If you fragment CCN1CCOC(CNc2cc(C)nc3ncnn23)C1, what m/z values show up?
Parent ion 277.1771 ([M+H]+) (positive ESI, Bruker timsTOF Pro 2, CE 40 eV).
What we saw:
abundant, >30%	86.097 [C5H12N+], 128.108 [C7H14NO+], 135.067 [C6H7N4+]
less abundant, 5-30%	84.081 [C5H10N+], 98.097 [C6H12N+], 100.077 [C5H10NO+], 102.092 [C5H12NO+], 109.051, 126.092 [C7H12NO+], 147.068 [C7H7N4+], 162.078 [C7H8N5+], 188.094 [C9H10N5+]
